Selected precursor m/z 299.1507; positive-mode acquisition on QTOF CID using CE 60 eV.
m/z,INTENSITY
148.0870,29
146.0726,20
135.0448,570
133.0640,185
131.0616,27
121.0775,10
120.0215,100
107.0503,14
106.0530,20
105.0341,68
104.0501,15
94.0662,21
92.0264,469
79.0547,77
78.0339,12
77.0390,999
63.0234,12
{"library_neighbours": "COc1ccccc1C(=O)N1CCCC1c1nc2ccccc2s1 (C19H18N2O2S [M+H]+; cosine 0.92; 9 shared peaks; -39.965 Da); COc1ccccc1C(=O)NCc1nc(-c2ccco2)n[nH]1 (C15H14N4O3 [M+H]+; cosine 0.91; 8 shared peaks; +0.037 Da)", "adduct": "[M+H]+", "neutral_mass": "298.1430", "formula": "C16H18N4O2", "diagnostic_ions": "135.0448 = methylenedioxybenzyl or methoxybenzoyl, 105.0341 = benzoyl, 77.0390 = phenyl", "smiles": "COc1ccccc1C(=O)N1CCCC1c1ccc(N)nn1"}
